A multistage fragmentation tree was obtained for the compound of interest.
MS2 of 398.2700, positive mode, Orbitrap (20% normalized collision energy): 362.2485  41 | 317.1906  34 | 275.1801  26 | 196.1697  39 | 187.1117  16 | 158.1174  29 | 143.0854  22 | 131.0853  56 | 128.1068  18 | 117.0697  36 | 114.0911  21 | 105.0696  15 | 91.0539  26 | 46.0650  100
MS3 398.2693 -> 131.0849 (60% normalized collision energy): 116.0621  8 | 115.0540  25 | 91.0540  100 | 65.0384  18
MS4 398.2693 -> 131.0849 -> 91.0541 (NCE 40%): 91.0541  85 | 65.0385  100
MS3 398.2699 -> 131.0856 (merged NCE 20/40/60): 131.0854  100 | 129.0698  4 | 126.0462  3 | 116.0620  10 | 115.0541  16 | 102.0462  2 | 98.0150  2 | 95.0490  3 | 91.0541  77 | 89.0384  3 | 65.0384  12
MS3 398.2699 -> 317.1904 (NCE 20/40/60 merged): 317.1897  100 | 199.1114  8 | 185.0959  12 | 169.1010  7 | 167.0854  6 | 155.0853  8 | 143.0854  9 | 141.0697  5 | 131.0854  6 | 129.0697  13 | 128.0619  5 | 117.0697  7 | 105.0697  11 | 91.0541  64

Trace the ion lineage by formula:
C25H36NO3+ -(C15H25NO3)-> C10H11+ -(C3H4)-> C7H7+
C25H36NO3+ -(C2H11NO2)-> C23H25O+
Ionization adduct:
[M+H-H2O]+
Chemical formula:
C25H37NO4
Exam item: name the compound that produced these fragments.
Bimatoprost
Propose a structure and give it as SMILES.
OC1CC(O)C(C=CC(O)CCc2ccccc2)C1CC=CCCCC(=O)NCC
